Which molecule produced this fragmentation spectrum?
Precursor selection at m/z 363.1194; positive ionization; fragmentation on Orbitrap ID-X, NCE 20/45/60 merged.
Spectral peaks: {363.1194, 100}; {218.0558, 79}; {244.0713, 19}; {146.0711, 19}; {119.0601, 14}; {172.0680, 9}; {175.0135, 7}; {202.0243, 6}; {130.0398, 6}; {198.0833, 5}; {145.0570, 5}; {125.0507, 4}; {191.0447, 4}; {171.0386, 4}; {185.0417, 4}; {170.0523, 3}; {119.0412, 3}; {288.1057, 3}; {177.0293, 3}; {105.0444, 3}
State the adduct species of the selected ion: [M+H]+
Determine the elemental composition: C16H16F2N6S
Report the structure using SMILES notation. CSc1nc(C(F)F)cc(N2CCN(c3ccc(C#N)nc3)CC2)n1
Name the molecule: 5-{4-[6-(difluoromethyl)-2-(methylsulfanyl)pyrimidin-4-yl]piperazin-1-yl}pyridine-2-carbonitrile
